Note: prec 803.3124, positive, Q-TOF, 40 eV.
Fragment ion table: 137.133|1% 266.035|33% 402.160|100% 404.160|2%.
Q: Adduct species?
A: [2M+H]+
Q: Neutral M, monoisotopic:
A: 401.1522
Q: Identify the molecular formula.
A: C19H23N5O3S
Q: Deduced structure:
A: C12(CCCCC1NC(=O)c1ccc3c(c1)S(=O)(=O)Nc1ncnn1-3)CCCC2
